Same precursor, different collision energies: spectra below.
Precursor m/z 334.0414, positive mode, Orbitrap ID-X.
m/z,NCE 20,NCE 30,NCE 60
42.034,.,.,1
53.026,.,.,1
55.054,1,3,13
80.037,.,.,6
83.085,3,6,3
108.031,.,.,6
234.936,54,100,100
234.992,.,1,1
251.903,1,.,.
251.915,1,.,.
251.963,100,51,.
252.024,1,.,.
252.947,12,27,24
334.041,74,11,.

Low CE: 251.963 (C5H7IN3O+) most intense. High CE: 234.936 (C5H4IN2O+) most intense.
ADDUCT: [M+H]+
FRAGMENTS: 251.963 C5H7IN3O+, 234.936 C5H4IN2O+, 55.054 C4H7+
FORMULA: C11H16IN3O
SMILES: N(C(=O)c1nn(C)cc1I)C1CCCCC1
